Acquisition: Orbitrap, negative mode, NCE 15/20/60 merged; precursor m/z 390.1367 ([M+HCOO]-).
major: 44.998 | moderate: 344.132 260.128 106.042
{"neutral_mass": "345.1399", "candidate_formulas": "C19H20FNO4 (+2.5 ppm), C17H22F3NOS (+3.1 ppm), C15H25ClN3O2P (+3.5 ppm), C19H23NO3S (-4.0 ppm), C14H21ClFN5O2 (+5.0 ppm); 32 CHNOPSFCl formulas within 5 ppm", "formula": "C19H23NO3S", "neutral_losses": "CH2O2 (formic acid from the adduct) to 344.132", "rdbe": "9", "groups": "amide; alcohol; benzene ring; thiophene", "smiles": "CCOc1ccc(CC(=O)NCC(O)(c2cccs2)C2CC2)cc1"}
